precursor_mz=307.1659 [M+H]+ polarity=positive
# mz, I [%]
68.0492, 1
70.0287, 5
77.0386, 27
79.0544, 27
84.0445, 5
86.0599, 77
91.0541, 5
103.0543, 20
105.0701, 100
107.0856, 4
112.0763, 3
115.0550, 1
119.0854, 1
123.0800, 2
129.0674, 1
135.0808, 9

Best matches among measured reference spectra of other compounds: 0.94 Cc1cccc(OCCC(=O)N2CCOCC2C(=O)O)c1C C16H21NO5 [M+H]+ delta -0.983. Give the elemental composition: C16H22N2O4. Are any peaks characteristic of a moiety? 77.0386 = phenyl. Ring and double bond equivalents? 7. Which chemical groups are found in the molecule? amide, benzene ring, morpholine. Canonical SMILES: Cc1cccc(OCCC(=O)N2CCOC(C(N)=O)C2)c1C. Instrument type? Bruker timsTOF Pro 2. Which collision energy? 60 eV. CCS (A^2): 174.4.
